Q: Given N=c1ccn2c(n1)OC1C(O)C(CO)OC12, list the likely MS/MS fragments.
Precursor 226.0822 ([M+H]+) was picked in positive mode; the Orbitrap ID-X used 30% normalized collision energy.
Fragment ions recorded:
large (30-100%): 178.0612
medium (5-30%): 135.0554, 226.0824
small (0-5%): 112.0506, 150.0662, 162.0662
